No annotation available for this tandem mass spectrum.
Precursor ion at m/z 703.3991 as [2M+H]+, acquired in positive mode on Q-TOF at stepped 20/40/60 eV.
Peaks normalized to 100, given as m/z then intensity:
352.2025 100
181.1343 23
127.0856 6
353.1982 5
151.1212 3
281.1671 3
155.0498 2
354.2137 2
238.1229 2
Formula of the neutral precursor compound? C21H25N3O2. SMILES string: c1ccc2cc(C(=O)NC3CCCN(C4CCN(C)C4=O)C3)ccc2c1.
